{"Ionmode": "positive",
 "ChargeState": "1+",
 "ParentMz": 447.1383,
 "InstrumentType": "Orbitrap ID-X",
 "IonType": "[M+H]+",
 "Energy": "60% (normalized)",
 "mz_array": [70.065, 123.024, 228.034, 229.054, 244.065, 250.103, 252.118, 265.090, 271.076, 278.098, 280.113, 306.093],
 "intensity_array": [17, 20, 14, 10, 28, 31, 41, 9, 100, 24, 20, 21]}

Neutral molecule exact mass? 446.1312
What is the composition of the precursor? C22H24FN2O5S+
Which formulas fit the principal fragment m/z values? 306.093 C19H13FNO2+; 280.113 C18H15FNO+; 278.098 C18H13FNO+; 252.118 C17H15FN+; 250.103 C17H13FN+
Neutral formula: C22H23FN2O5S
Q: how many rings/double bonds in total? 12
Please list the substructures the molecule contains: amide, alcohol, aniline nitrogen, sulfonamide, benzene ring, furan, aryl fluoride
Structure, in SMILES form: CNC(=O)c1c(-c2ccc(F)cc2)oc2cc(N(CCO)S(C)(=O)=O)c(C3CC3)cc12
Common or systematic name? Nesbuvir
